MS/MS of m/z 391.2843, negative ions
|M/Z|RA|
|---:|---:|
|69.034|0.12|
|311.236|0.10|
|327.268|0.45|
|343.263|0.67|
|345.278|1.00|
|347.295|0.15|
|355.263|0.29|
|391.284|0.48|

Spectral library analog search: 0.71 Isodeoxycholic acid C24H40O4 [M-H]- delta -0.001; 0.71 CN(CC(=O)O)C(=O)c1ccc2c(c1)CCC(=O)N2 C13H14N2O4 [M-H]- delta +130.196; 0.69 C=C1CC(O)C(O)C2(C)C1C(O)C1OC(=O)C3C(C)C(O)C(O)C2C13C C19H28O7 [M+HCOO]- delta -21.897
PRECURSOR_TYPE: [M-H]-
What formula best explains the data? C24H40O4
Neutral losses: CH2O2 (formic acid (or H2O + CO)) to 345.278
How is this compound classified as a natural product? Terpenoids / Steroids
Structure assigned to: Deoxycholic acid
Putative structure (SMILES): C(C)(CCC(=O)O)C1CCC2C3CCC4CC(O)CCC4(C)C3CC(O)C12C
Most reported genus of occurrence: Homo
Instrument: Orbitrap ID-X
Which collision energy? NCE 60
